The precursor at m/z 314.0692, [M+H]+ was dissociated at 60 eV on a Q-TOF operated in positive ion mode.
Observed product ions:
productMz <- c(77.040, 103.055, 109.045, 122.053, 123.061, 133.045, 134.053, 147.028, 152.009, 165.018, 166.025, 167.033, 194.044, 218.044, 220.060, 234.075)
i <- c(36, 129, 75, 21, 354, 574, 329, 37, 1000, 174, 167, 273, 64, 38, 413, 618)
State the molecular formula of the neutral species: C14H16FNO2S2
Compound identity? 4-(4-fluorophenyl)-2-(2-methanesulfonylpropan-2-yl)-5-methyl-1,3-thiazole
Structure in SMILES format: CC(C)(c1nc(-c2ccc(F)cc2)c(C)s1)S(C)(=O)=O
